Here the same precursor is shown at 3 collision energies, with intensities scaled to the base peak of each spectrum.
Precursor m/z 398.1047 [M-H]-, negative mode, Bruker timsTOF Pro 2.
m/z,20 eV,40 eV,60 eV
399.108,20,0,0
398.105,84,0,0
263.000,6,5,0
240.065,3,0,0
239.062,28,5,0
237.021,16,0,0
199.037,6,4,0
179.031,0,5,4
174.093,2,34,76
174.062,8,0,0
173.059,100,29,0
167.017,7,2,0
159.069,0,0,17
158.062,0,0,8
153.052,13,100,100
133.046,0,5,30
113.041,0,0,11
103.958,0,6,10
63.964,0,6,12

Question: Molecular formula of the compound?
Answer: C19H20F3NO3S
Question: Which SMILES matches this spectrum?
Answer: CC(C)c1cccc(NC(=O)CS(=O)(=O)Cc2ccccc2C(F)(F)F)c1
